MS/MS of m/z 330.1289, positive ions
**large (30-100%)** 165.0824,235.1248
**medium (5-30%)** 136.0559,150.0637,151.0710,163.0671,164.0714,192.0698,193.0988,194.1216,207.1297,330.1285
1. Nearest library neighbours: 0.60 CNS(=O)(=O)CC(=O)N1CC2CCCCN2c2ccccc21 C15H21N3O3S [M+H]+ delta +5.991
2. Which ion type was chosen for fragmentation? [M+H]+
3. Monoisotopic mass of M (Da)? 329.1209
4. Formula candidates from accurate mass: C14H20FN3O3S (+2.1 ppm), C13H22ClF2NO4 (+3.3 ppm), C15H13F2N7 (+4.8 ppm), C12H20ClN7S (+8.1 ppm), C14H17F2N3O4 (+8.8 ppm); 52 CHNOPSFCl formulas within 10 ppm
5. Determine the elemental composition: C14H20FN3O3S
6. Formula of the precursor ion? C14H21FN3O3S+
7. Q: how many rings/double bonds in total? 6
8. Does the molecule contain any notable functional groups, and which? amide, aniline nitrogen, sulfonamide, benzene ring, aryl fluoride
9. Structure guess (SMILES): CCCN1CCN(C(=O)CS(=O)(=O)NC)c2cc(F)ccc21
10. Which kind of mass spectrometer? Bruker timsTOF Pro 2
11. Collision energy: 20/40/60 eV combined
12. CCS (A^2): 168.7
